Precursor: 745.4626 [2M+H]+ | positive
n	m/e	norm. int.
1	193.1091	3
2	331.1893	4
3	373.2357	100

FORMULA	C19H28N6O2
SMILES	C1CC(c2nnc(CNC(=O)C3CCOC3c3ccnn3C(C)C)n2C)C1
INSTRUMENT	Bruker timsTOF Pro 2
COLLISION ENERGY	40 eV
CCS	264.4
